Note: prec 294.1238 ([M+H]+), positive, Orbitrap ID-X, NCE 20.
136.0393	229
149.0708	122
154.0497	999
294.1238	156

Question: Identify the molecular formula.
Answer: C17H15N3O2
Question: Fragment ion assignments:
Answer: 149.0708 C8H9N2O+; 136.0393 C7H6NO2+
Question: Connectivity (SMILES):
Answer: c12ccccc1nc(N(C)C(=O)c1cccn(C)c1=O)cc2
